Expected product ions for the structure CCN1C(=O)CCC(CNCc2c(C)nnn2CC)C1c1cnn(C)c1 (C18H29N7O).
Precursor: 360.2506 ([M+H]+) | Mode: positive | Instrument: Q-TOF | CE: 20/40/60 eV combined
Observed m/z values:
94.066 2 C6H8N+
96.056 12 C4H6N3+
121.076 12 C7H9N2+
124.087 21 C6H10N3+
125.083 3 C5H9N4+
125.095 19 C8H13O+
133.077 8 C8H9N2+
153.114 100 C7H13N4+
163.087 4 C9H11N2O+
208.145 17 C11H18N3O+
220.144 8 C12H18N3O+
360.250 3 C18H30N7O+
CCS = 186.4
